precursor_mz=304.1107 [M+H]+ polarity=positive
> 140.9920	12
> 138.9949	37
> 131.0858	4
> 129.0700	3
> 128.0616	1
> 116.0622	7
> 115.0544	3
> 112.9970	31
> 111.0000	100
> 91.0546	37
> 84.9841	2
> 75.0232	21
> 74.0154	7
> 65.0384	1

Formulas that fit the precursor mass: C17H18ClNO2 (+2.7 ppm), C10H20F2NO5P (-4.3 ppm), C9H23Cl2N5S (-5.6 ppm); 45 CHNOPSFCl formulas within 10 ppm
Chemical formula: C17H18ClNO2
Exercise: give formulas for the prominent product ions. 138.9949 C7H4ClO+, 111.0000 C6H4Cl+, 91.0546 C7H7+
Anyone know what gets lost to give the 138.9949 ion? C10H15NO
Annotation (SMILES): CC(NC(=O)c1ccccc1Cl)C(O)Cc1ccccc1
Annotated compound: 2-chloro-N-(3-hydroxy-4-phenylbutan-2-yl)benzamide
Instrument: Bruker timsTOF Pro 2
Energy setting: 60 eV
Collision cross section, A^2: 167.9
